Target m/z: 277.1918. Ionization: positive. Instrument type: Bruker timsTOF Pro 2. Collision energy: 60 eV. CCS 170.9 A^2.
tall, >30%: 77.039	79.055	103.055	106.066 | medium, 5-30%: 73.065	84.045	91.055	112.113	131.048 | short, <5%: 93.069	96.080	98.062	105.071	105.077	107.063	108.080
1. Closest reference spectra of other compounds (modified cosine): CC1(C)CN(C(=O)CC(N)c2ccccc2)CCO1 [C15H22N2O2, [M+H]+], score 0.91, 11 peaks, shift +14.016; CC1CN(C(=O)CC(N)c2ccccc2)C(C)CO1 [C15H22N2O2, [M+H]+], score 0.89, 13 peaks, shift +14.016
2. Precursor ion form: [M+H]+
3. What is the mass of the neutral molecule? 276.1838
4. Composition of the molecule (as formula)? C16H24N2O2
5. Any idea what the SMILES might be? CC1CN(C(=O)CC(N)c2ccccc2)CC(C)(C)O1
